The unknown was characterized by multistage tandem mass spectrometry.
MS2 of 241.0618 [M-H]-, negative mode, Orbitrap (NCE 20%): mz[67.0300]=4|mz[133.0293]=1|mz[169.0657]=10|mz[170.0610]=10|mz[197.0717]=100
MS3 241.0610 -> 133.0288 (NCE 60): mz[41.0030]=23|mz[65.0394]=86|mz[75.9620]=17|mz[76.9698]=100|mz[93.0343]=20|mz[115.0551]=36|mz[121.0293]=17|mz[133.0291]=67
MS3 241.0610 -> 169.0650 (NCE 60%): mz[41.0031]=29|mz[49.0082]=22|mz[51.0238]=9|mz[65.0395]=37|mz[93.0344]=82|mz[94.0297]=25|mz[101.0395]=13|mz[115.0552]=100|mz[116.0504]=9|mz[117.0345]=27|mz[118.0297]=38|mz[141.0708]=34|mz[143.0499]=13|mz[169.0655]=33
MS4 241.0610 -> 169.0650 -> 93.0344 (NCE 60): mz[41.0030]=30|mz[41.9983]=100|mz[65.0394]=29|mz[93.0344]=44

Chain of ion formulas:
C13H9N2O3- -(C5H4N2O)-> C8H5O2-
Which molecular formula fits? C13H10N2O3. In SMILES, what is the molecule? O=C(O)c1oc2ccccc2c1Cn1cccn1.
